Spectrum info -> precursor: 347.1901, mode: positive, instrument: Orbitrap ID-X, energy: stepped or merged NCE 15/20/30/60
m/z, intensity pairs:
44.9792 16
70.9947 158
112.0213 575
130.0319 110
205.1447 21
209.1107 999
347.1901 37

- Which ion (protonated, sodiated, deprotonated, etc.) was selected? [M+H]+
- Elemental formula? C18H26N4OS
- Please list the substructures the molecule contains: tertiary amine; piperidine; thiazole; pyrimidine
- Predicted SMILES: Cc1nc(C)c(C)c(OCC2CCN(Cc3csc(C)n3)CC2)n1
